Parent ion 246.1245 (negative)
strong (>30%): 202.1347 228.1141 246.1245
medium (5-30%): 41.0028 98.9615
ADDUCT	[M-H]-
FORMULA	C13H17N3O2
FRAGMENTS	228.1141 C13H14N3O-; 202.1347 C12H16N3-; 41.0028 C2HO-
NEUTRAL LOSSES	H2O (water) to 228.1141; CO2 (carbon dioxide) to 202.1347
NAME	3-{tetramethyl-1H-pyrazolo[3,4-b]pyridin-5-yl}propanoic acid
SMILES	Cc1nc2c(c(C)nn2C)c(C)c1CCC(=O)O
INSTRUMENT	Orbitrap ID-X
COLLISION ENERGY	NCE 20
